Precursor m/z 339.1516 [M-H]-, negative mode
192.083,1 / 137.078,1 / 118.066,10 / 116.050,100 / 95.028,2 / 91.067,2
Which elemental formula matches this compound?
C20H21FN2O2
Which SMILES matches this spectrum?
CC(C)(C(=O)NCC(=O)N1CCc2ccccc21)c1cccc(F)c1
Instrument:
Bruker timsTOF Pro 2
Which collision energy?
60 eV
Collision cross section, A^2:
182.0
